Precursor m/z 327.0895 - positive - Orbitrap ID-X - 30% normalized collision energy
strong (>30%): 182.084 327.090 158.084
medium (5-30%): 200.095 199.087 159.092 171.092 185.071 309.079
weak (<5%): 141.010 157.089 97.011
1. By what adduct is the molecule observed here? [M+H]+
2. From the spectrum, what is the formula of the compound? C18H15ClN2O2
3. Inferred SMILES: c1cc2cccc(NC(=O)COc3ccccc3Cl)c2nc1C
4. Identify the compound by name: 2-(2-chlorophenoxy)-N-(2-methylquinolin-8-yl)acetamide
